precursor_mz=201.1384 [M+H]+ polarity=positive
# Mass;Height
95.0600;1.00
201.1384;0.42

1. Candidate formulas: C13H16N2 (-1.1 ppm)
2. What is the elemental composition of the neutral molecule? C13H16N2
3. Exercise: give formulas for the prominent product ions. 95.0600 C5H7N2+
4. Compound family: Xylenes
5. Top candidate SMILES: Cc1cccc(C(C)c2cnc[nH]2)c1C
6. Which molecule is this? 4-[(1S)-1-(2,3-dimethylphenyl)ethyl]-1H-imidazole
7. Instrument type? Orbitrap ID-X
8. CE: 20% (normalized)
